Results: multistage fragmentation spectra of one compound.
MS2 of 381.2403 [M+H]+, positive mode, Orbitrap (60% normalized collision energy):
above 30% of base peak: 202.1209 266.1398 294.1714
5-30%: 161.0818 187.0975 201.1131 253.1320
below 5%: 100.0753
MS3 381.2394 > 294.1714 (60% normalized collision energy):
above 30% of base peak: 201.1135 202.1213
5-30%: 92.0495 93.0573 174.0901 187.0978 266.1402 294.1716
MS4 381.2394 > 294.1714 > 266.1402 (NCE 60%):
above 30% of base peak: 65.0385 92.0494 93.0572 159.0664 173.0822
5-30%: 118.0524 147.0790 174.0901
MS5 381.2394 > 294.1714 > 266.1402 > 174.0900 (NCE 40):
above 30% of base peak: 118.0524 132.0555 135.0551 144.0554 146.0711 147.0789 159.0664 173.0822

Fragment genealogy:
C21H29N6O+ -(C4H9NO)-> C17H20N5+ -(C2H4)-> C15H16N5+ -(C6H6N)-> C9H10N4+
Q: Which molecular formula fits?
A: C21H28N6O
Q: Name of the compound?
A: 5,6-dimethyl-N-[3-(morpholin-4-yl)propyl]-7-(pyridin-4-ylmethyl)-7H-pyrrolo[2,3-d]pyrimidin-4-amine
Q: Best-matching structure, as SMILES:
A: Cc1c(C)n(Cc2ccncc2)c2ncnc(NCCCN3CCOCC3)c12
